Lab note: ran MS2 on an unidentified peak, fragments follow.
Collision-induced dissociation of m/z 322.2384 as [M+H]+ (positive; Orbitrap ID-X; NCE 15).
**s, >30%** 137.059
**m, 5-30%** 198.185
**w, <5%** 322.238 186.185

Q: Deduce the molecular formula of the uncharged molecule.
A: C19H31NO3
Q: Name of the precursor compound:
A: homodihydrocapsaicin
Q: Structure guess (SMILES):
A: COc1cc(CNC(=O)CCCCCCCC(C)C)ccc1O
Q: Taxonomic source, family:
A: Solanaceae
